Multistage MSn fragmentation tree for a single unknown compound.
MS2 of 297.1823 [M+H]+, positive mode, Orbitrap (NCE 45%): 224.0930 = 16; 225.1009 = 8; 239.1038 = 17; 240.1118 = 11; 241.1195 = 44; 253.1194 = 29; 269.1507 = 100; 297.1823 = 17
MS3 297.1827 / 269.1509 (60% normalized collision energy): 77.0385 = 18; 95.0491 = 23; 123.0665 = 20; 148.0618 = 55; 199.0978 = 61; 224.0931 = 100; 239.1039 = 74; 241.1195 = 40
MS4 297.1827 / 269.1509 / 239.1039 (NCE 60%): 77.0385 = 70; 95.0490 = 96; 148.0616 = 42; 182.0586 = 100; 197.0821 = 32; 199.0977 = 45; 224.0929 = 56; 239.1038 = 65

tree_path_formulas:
C16H21N6+, minus C2H4 gives C14H17N6+, minus C2H6 gives C12H11N6+
Write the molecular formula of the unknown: C16H20N6. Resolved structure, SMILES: CCN(CC)c1nc(Nc2ccccc2)c2cnn(C)c2n1. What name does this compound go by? N~6~,N~6~-diethyl-1-methyl-N~4~-phenyl-1H-pyrazolo(3,4-d)pyrimidine-4,6-diamine.
